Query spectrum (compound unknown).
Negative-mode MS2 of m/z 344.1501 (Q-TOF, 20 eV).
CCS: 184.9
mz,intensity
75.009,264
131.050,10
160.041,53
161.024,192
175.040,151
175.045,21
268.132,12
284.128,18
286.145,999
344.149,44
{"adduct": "[M-H]-", "formula": "C19H23NO5", "smiles": "O=C(COc1ccc2ccc(=O)oc2c1)NCCCC1CCCC1O"}
